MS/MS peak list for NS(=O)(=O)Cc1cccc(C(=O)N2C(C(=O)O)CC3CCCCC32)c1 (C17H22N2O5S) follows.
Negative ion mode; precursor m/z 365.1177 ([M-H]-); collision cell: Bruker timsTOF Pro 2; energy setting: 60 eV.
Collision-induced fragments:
mz:78.972 int:100 HNO2S-
mz:105.034 int:39 C7H5O-
mz:172.040 int:32 C10H6NO2-
mz:79.980 int:19 H2NO2S-
mz:256.134 int:14 C16H18NO2-
mz:254.118 int:14 C16H16NO2-
mz:226.124 int:4 C15H16NO-
mz:150.093 int:4 C9H12NO-
mz:61.969 int:4 NOS-
mz:63.961 int:4 O2S-
mz:144.046 int:3 C9H6NO-
mz:79.956 int:3 O3S-
Collision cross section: 191.8
